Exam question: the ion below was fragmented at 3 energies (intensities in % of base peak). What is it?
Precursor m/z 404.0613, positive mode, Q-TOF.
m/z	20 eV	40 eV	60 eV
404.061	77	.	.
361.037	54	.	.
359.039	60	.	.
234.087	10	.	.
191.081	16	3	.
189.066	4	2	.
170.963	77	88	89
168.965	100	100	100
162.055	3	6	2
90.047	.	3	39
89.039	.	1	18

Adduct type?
[M+H]+
Assigned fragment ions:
359.039 C17H16BrN2O2+, 191.081 C10H11N2O2+, 168.965 C7H6Br+, 90.047 C7H6+, 89.039 C7H5+
Which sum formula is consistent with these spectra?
C18H18BrN3O3
Proposed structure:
NC(=O)CN(CCn1c(=O)oc2ccccc21)Cc1ccc(Br)cc1
State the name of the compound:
2-{[(4-bromophenyl)methyl][2-(2-oxo-2,3-dihydro-1,3-benzoxazol-3-yl)ethyl]amino}acetamide
